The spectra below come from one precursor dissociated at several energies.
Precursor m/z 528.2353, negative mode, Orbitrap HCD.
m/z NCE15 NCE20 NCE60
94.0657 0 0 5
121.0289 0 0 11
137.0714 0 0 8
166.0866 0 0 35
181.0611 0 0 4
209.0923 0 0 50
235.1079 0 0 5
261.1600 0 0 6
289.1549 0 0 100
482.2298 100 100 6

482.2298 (C26H32N3O6-) dominates at low energy and 289.1549 (C16H21N2O3-) at high energy.
Precursor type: [M+HCOO]-. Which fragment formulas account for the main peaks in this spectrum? 482.2298 C26H32N3O6-; 289.1549 C16H21N2O3-; 209.0923 C10H13N2O3-; 166.0866 C9H12NO2-; 121.0289 C7H5O2-. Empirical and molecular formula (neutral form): C26H33N3O6. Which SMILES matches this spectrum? CCOC(=O)c1c(C)[nH]c(C(=O)N2CCC(C(C)C(=O)NCc3ccc4c(c3)OCO4)CC2)c1C.
